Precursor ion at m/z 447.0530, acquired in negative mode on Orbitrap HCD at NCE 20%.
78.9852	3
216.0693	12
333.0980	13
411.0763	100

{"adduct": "[M+Cl]-", "formula": "C16H20ClF3N2O3S", "precursor_ion": "C16H20Cl2F3N2O3S-", "fragments": "411.0763 C16H19ClF3N2O3S-; 333.0980 C15H17ClF3N2O-; 216.0693 C9H14NO3S-", "groups": "amide; sulfonamide; benzene ring; trifluoromethyl; aryl chloride", "smiles": "CS(=O)(=O)N(CC(=O)Nc1cc(C(F)(F)F)ccc1Cl)C1CCCCC1"}
